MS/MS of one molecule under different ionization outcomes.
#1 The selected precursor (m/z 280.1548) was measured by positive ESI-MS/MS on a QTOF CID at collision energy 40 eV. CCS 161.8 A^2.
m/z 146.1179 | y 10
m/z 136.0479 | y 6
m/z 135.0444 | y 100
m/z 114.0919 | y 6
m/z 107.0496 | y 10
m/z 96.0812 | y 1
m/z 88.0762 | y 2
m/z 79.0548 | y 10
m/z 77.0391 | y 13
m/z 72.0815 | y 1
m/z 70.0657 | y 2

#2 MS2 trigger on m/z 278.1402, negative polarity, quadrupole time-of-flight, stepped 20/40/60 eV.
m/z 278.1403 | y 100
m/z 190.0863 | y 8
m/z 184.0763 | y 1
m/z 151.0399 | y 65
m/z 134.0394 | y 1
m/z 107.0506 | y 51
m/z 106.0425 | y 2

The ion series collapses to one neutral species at 279.1475 from 280.1548 as [M+H]+, 279.1475 from 278.1402 as [M-H]-.
FORMULA	C15H21NO4
FRAGMENTS	from the [M-H]- precursor, 190.0863 C11H12NO2-; 107.0506 C7H7O-
SMILES	COCC1CN(C(=O)c2cccc(C)c2O)CC(C)O1
NAME	2-[2-(methoxymethyl)-6-methylmorpholine-4-carbonyl]-6-methylphenol
